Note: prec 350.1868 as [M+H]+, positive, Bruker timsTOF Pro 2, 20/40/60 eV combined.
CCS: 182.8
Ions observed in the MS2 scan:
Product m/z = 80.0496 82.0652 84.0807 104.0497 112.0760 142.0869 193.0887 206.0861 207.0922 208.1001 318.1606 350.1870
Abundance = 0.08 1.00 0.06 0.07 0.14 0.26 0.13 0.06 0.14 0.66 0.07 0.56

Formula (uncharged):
C21H23N3O2
Propose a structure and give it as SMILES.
CON1CCC(C(=O)Nc2c(-c3ccccc3)[nH]c3ccccc23)CC1
